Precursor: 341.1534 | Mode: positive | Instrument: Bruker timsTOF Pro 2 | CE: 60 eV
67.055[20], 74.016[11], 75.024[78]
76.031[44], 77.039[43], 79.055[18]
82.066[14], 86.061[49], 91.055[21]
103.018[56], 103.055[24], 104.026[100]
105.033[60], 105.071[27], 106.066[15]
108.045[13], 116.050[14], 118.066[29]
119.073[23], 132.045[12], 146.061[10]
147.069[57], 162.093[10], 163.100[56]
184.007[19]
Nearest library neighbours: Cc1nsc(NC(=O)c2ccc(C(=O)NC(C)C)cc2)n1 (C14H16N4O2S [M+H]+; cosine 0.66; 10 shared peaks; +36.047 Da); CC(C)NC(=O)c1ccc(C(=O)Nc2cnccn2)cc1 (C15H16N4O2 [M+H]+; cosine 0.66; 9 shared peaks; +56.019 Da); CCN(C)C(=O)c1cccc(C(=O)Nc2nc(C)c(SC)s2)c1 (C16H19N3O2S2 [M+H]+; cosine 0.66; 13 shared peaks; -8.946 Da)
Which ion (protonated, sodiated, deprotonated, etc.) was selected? [M+H]+
Which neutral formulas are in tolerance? C16H24N2O4S (+1.3 ppm), C10H25N6O3PS (+4.3 ppm), C13H22F2N2O6 (+4.5 ppm), C13H28N2O4S2 (-8.6 ppm), C13H20N6O5 (-10.0 ppm); 58 CHNOPSFCl formulas within 10 ppm
Proposed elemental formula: C16H24N2O4S
Ion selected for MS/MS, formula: C16H25N2O4S+
What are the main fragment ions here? 105.033 C7H5O+, 104.026 C7H4O+, 75.024 C6H3+
Which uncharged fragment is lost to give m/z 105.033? C9H20N2O3S
Which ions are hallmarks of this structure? 105.033 = benzoyl, 77.039 = phenyl
List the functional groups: amide, methoxy, sulfonamide, benzene ring
Can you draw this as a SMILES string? c1c(C(=O)N(C)CC)cccc1S(=O)(=O)NC1CCC1COC
